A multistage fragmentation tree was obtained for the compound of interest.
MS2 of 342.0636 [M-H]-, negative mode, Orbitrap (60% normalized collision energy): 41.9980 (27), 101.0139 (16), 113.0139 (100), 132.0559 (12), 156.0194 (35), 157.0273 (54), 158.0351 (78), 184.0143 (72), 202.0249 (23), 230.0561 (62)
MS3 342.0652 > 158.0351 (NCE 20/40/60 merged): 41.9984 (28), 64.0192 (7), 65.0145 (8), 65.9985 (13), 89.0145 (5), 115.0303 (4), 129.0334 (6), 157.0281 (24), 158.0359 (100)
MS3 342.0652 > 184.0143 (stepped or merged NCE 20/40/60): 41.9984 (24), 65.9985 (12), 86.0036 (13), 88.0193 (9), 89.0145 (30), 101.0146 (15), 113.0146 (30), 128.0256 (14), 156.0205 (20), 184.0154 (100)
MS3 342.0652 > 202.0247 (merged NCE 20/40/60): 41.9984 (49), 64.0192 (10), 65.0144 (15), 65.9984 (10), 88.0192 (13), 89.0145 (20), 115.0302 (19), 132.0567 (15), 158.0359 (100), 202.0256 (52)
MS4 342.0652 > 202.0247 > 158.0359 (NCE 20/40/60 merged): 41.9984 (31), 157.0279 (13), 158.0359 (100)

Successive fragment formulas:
C17H13ClN3O3- -(C9H9ClO2)-> C8H4N3O-
C17H13ClN3O3- -(C8H11ClO)-> C9H2N3O2-
C17H13ClN3O3- -(C8H9Cl)-> C9H4N3O3- -(CO2)-> C8H4N3O-
Which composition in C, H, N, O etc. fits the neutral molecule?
C17H14ClN3O3
Inferred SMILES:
CCOC(=O)c1cnn2ccc(NC(=O)c3ccccc3Cl)cc12
